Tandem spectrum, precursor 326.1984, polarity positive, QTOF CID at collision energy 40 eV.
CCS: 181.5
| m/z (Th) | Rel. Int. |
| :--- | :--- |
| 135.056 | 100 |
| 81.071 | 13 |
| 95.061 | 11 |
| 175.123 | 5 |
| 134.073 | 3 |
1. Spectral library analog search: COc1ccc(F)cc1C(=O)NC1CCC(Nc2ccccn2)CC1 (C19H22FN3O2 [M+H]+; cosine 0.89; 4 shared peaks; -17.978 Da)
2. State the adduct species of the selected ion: [M+H]+
3. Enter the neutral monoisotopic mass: 325.1903
4. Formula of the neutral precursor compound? C18H23N5O
5. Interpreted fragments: 175.123 C11H15N2+, 135.056 C7H7N2O+, 134.073 C7H8N3+, 95.061 C5H7N2+, 81.071 C6H9+
6. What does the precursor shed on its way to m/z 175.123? C7H9N3O
7. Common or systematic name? N-[(1r,4r)-4-[(pyridin-2-yl)amino]cyclohexyl]-4H,5H,6H-pyrrolo[1,2-b]pyrazole-2-carboxamide
8. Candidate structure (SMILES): O=C(NC1CCC(Nc2ccccn2)CC1)c1cc2n(n1)CCC2
